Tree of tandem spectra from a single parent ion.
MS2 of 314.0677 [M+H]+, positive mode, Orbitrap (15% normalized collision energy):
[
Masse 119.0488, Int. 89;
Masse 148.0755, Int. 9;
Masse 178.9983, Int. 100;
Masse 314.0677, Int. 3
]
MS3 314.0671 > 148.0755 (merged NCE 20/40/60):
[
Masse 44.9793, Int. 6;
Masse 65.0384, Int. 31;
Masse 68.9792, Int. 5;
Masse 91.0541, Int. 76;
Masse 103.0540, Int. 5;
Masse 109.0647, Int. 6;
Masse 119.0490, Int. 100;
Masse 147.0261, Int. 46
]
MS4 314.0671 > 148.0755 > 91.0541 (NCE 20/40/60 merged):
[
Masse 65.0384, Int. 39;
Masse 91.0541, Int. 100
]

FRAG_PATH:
C17H16NOS2+ -(C8H6S2)-> C9H10NO+ -(C2H3NO)-> C7H7+
Elemental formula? C17H15NOS2. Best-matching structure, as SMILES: Cc1ccccc1C(=O)NCc1cc(-c2ccsc2)cs1.
